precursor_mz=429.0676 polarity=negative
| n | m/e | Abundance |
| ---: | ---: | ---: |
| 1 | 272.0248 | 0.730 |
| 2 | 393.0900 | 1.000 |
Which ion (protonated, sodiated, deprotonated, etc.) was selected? [M+Cl]-
Possible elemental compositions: C11H22ClF2N4O5P (-0.6 ppm), C12H22Cl2F2N4O4 (-1.1 ppm), C12H24ClFN2O7S (+1.3 ppm), C21H18N2O4S (-1.3 ppm), C16H21F2O7P (-2.8 ppm); 98 CHNOPSFCl formulas within 5 ppm
Proposed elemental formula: C21H18N2O4S
Assign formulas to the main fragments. 393.0900 C21H17N2O4S-
Double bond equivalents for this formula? 14
SMILES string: COc1ccc(CN(C2=NS(=O)(=O)c3ccccc32)c2ccc(O)cc2)cc1
MS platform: Orbitrap ID-X
Energy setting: 20% (normalized)
